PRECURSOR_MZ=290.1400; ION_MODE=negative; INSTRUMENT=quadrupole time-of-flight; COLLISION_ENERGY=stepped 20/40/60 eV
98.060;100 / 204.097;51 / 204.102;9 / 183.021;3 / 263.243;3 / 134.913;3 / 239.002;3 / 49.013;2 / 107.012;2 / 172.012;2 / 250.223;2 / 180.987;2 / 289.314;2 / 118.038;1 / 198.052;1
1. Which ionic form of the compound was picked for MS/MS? [M-H]-
2. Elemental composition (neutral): C16H21NO4
3. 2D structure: CC1CC1C(=O)NCc1ccc(OCCCC(=O)O)cc1
